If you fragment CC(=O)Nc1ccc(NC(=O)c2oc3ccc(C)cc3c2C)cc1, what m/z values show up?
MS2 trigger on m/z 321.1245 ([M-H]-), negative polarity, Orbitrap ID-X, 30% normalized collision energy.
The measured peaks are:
strong (>30%): 175.0504 [C9H7N2O2-]
medium (5-30%): 145.0651 [C10H9O-] 200.0581 321.1234 [C19H17N2O3-]
weak (<5%): 117.0704 [C9H9-] 133.0400 [C7H5N2O-]
